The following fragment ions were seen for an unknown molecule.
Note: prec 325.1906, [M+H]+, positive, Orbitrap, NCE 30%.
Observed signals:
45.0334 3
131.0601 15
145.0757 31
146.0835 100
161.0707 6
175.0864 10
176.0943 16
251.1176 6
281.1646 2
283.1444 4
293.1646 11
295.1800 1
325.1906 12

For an [M+H]+ ion, the uncharged species has mass 325.1906 - 1.0073 = 324.1833 Da.
With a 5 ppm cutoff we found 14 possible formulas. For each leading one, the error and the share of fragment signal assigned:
C15H25ClN6 +1.2 ppm, 83%
C20H24N2O2 -1.4 ppm, 100%
C13H21FN8O +3.4 ppm, 92%
C13H24N8S -3.5 ppm, 72%
C17H25FN2O3 -4.9 ppm, 90%
m/z 283.1444 -> C17H19N2O2+ (from C20H24N2O2); no match within C13H21FN8O.
The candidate C20H24N2O2 wins on explained fragment intensity; error -1.4 ppm, RDBE 10.
Main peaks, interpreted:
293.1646 C19H21N2O+, loss of methanol (CH4O)
251.1176 C16H15N2O+, loss of C4H10O
176.0943 C10H12N2O+, loss of C10H13O
175.0864 C10H11N2O+, loss of C10H14O
146.0835 C9H10N2+, loss of C11H15O2
145.0757 C9H9N2+, loss of C11H16O2
131.0601 C8H7N2+, loss of C12H18O2
Assign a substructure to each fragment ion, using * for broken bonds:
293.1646 *Cn1c(COc2cc(C)ccc2C(C)C)nc2ccccc21
251.1176 *Cn1c(COc2cc(C)ccc2*)nc2ccccc21
176.0943 *Cc1nc2ccccc2n1COC
175.0864 *Cc1nc2ccccc2n1COC
Candidate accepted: COCn1c(COc2cc(C)ccc2C(C)C)nc2ccccc21, C20H24N2O2.
